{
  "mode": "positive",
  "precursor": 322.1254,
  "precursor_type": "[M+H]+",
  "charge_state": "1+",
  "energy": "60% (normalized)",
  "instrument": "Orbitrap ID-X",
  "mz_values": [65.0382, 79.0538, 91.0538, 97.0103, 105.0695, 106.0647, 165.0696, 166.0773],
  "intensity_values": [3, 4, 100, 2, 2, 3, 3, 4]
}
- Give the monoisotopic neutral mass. 321.1187
- Identify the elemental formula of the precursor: C20H20NOS+
- What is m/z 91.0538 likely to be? C7H7+
- Substructure-indicative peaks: 91.0538 = benzyl/tropylium
- Formula: C20H19NOS
- In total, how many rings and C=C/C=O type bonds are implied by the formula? 12
- Functional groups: amide; benzene ring; thiophene
- Structure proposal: c1ccc(CN(Cc2ccccc2)C(=O)Cc2cccs2)cc1
